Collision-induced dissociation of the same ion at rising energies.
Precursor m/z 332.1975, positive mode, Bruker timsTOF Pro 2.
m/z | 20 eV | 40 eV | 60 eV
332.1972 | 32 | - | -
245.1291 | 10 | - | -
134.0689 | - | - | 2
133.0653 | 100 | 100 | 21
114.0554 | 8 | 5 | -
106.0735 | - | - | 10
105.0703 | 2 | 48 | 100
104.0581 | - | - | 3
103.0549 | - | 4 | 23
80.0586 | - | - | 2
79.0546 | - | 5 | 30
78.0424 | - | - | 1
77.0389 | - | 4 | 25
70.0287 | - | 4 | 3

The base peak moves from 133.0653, C9H9O+, at the lowest energy to 105.0703, C8H9+, at the highest.
1. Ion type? [M+H]+
2. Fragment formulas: 133.0653 C9H9O+; 105.0703 C8H9+; 103.0549 C8H7+; 77.0389 C6H5+
3. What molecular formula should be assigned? C18H25N3O3
4. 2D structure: Cc1cc(C)cc(C(=O)N2CCN(C(=O)N3CCOCC3)CC2)c1
5. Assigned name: 4-[4-(3,5-dimethylbenzoyl)piperazine-1-carbonyl]morpholine
